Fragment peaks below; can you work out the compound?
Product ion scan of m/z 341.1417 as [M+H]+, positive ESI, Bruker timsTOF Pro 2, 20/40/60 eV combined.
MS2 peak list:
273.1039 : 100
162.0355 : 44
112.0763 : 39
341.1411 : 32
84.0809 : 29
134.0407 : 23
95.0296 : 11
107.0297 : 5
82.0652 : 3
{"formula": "C18H17FN4O2", "smiles": "O=C(c1cc(-c2cccc(F)c2)no1)N1CCCC1Cn1cccn1"}
